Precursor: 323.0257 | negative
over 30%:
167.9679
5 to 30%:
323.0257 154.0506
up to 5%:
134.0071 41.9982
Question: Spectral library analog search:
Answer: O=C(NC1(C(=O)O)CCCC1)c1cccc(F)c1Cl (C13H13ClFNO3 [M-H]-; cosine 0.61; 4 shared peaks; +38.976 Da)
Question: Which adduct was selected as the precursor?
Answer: [M-H]-
Question: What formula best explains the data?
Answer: C14H13ClN2O3S
Question: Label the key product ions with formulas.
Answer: 167.9679 C7H3ClNS-, 154.0506 C7H8NO3-
Question: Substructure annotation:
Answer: carboxylic acid; amide; pyridine; piperidine; thiophene; aryl chloride
Question: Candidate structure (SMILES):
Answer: O=C(O)C1CCCCN1C(=O)c1sc2ncccc2c1Cl
Question: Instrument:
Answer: Orbitrap ID-X
Question: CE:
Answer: stepped or merged NCE 20/30/60
